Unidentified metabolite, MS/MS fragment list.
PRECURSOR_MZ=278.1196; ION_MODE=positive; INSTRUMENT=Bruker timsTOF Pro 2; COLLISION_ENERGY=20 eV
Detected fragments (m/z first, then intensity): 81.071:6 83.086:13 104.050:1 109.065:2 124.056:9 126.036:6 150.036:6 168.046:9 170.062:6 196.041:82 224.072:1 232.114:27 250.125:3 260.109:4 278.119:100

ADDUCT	[M+H]+
FORMULA	C15H16FNO3
GROUPS	carboxylic acid; amide; benzene ring; aryl fluoride
SMILES	O=C(O)Cc1ccc(NC(=O)C2CC=CCC2)cc1F
